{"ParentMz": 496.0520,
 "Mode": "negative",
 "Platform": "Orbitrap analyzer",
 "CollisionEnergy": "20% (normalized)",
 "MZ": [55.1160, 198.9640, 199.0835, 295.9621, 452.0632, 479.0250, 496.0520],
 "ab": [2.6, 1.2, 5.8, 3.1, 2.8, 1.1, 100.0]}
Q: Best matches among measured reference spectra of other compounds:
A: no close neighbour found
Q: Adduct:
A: [M-H]-
Q: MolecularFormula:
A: C17H19N7O5S3
Q: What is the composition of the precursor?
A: C17H18N7O5S3-
Q: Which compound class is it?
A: Organic acids and derivatives > Carboxylic acids and derivatives > Amino acids, peptides, and analogues
Q: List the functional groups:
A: carboxylic acid; amide; sulfonamide; guanidine; benzene ring; thiophene
Q: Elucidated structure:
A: NC(N)=NCCCC(NC(=O)c1sccc1NS(=O)(=O)c1cccc2nsnc12)C(=O)O
